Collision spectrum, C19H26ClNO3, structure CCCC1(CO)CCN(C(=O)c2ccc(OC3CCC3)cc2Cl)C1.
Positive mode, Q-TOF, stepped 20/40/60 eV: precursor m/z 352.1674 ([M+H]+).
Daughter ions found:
{99.000 [6] [C5H4Cl+]  126.128 [2] [C8H16N+]  126.995 [5] [C6H4ClO+]  144.139 [3] [C8H18NO+]  154.990 [100] [C7H4ClO2+]  209.037 [34] [C11H10ClO2+]  352.168 [64] [C19H27ClNO3+]}
Collision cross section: 188.7
